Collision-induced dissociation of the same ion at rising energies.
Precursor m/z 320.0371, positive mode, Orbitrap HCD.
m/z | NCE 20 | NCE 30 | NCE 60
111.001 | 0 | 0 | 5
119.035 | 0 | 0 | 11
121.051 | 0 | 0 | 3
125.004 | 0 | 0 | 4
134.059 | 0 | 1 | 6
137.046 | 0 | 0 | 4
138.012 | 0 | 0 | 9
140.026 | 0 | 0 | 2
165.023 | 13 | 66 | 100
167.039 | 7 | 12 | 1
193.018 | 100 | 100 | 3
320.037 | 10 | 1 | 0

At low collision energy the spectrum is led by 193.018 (C7H5N4OS+); at high energy, 165.023 (C6H5N4S+) takes over.
1. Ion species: [M+H]+
2. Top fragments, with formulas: 193.018 C7H5N4OS+; 167.039 C6H7N4S+; 165.023 C6H5N4S+; 119.035 C5H3N4+
3. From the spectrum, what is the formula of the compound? C13H10ClN5OS
4. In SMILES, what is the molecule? O=C(CSc1ncnc2nc[nH]c12)Nc1ccccc1Cl
5. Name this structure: N-(2-chlorophenyl)-2-(9H-purin-6-ylsulfanyl)acetamide
